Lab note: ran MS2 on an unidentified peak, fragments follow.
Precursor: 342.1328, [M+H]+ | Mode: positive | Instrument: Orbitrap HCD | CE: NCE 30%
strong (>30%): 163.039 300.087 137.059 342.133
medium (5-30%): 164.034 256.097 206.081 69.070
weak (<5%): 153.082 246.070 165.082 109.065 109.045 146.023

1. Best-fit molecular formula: C19H19NO5
2. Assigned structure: O=C(OC(C)C)c1ccc(NC(=O)c2ccc3c(c2)OCCO3)cc1
